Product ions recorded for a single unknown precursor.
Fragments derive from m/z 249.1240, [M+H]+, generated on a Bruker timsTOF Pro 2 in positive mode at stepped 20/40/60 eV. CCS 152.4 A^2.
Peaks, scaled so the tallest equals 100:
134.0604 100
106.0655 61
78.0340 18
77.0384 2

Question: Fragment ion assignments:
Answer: 134.0604 C8H8NO+, 106.0655 C7H8N+, 78.0340 C5H4N+
Question: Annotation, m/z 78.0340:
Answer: C5H4N+
Question: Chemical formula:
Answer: C13H16N2O3
Question: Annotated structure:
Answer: O=C(O)C1CCCN1C(=O)CCc1ccccn1
